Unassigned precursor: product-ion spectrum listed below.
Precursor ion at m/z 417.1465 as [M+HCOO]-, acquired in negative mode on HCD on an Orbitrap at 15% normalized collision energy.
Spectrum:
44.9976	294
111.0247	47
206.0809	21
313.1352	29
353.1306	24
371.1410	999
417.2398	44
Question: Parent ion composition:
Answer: C21H22FN2O6-
Question: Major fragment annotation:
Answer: 371.1410 C20H20FN2O4-, 111.0247 C6H4FO-
Question: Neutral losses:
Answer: CH2O2 (formic acid from the adduct) to 371.1410
Question: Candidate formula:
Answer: C20H21FN2O4
Question: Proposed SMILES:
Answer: c1ccccc1C1CN(C(=O)CNC(=O)COc2ccc(F)cc2)CCO1
